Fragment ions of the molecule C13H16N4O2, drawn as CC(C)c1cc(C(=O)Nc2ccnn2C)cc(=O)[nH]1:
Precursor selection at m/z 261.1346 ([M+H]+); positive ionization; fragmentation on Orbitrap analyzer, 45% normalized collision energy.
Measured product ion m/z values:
- 65.038; 50
- 67.054; 1000
- 70.028; 50
- 70.065; 154
- 79.054; 48
- 81.070; 238
- 91.054; 323
- 93.070; 797
- 94.065; 58
- 95.049; 260
- 98.071; 326
- 99.055; 323
- 108.081; 333
- 118.065; 41
- 124.050; 135
- 136.076; 610
- 137.083; 112
- 138.091; 53
- 164.071; 893
- 261.135; 91
